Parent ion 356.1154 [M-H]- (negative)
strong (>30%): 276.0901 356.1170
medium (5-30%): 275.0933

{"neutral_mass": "357.1226", "candidate_formulas": "C20H15N5O2 (+0.3 ppm), C12H16F5N5O2 (+0.7 ppm), C12H25ClFN5S2 (+0.8 ppm), C12H19N7O4S (+2.1 ppm), C15H15F4N5O (+3.9 ppm); 37 CHNOPSFCl formulas within 5 ppm", "formula": "C20H15N5O2", "fragments": "276.0901 C15H10N5O-, 275.0933 C16H11N4O-", "smiles": "C#CCNC(=O)c1cc(-c2cccnc2)nc2c1cnn2Cc1ccco1", "instrument": "Orbitrap ID-X", "collision_energy": "30% (normalized)"}
